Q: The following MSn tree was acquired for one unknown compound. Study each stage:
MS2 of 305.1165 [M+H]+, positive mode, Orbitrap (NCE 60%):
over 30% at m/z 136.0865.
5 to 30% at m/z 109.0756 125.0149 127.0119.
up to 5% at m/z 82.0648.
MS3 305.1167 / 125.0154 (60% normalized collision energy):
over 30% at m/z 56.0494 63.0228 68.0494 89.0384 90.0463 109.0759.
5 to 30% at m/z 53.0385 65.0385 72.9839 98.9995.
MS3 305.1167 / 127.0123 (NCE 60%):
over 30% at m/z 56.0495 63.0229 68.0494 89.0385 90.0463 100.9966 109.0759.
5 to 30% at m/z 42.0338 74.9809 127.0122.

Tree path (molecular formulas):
C15H18ClN4O+, minus C8H12N4O gives C7H6Cl+
- Determine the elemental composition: C15H17ClN4O
- Structure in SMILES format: Cn1ncc2c1CCNC2C(=O)NCc1ccc(Cl)cc1
